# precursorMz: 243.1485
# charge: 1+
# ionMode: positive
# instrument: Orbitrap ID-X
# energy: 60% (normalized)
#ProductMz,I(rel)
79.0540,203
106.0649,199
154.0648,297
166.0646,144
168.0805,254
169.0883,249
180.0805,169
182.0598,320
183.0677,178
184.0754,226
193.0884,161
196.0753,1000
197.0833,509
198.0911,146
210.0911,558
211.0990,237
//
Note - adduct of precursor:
[M+H]+
Proposed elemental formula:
C15H18N2O
Peak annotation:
210.0911 C14H12NO+; 197.0833 C13H11NO+; 196.0753 C13H10NO+
Compound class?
Quinolones and derivatives
SMILES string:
CC=C1C2C=C(C)CC1(N)c1ccc(=O)[nH]c1C2
Proper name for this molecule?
Huperzine A
Which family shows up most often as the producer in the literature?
Lycopodiaceae
